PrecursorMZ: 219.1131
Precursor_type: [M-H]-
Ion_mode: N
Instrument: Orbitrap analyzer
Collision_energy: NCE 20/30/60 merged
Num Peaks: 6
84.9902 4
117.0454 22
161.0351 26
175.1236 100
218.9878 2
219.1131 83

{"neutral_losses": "CO2 (carbon dioxide) to 175.1236", "formula": "C12H16N2O2", "smiles": "c1cc(C(=O)O)cc(N2CCCCC2C)n1"}
